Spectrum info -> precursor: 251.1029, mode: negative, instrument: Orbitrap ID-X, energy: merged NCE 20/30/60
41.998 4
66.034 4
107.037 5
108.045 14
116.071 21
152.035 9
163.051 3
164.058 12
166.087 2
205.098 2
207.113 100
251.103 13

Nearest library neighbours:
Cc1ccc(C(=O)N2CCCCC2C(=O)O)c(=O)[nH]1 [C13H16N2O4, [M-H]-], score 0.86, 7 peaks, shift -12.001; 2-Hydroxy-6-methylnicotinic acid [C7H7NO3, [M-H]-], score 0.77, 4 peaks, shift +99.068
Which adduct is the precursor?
[M-H]-
Enter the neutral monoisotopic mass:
252.1110
Provide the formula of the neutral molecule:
C12H16N2O4
Losses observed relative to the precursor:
CO2 (carbon dioxide) to 207.113
Marker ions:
41.998 = cyanate
What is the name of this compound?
2-[1-(6-methyl-2-oxo-1,2-dihydropyridin-3-yl)-N-propylformamido]acetic acid
Which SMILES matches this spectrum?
CCCN(CC(=O)O)C(=O)c1ccc(C)[nH]c1=O
